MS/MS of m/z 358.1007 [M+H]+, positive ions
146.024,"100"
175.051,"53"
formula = C18H13F2N3O3
smiles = O=C(Cn1c(=O)[nH]c2ccccc2c1=O)N1CCc2c(F)cc(F)cc21
name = 3-[2-(4,6-difluoro-2,3-dihydro-1H-indol-1-yl)-2-oxoethyl]-1,2,3,4-tetrahydroquinazoline-2,4-dione
instrument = Bruker timsTOF Pro 2
collision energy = 40 eV
ccs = 177.0
